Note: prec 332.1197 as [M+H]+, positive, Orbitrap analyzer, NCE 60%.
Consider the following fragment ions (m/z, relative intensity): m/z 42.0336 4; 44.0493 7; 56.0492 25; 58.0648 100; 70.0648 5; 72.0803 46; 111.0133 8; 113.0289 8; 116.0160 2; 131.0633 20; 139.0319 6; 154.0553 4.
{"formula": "C12H21N5O2S2", "smiles": "CNC(=C[N+](=O)[O-])NCCSCc1csc(CN(C)C)n1", "name": "Axid Ar"}
